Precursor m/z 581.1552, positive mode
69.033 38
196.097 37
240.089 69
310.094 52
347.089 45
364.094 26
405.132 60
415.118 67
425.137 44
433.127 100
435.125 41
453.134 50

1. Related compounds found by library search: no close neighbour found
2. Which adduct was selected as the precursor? [M+H]+
3. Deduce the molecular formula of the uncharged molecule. C23H26FN6O9P
4. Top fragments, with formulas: 69.033 C4H5O+
5. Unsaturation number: 14
6. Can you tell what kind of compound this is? Aniline and substituted anilines
7. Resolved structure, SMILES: c1(F)cnc(Nc2cc(OC)c(OC)c(OC)c2)nc1Nc1ccc2c(n1)N(COP(=O)(O)O)C(=O)C(C)(C)O2
8. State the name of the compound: Fostamatinib
9. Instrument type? Orbitrap ID-X
10. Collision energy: 60% (normalized)
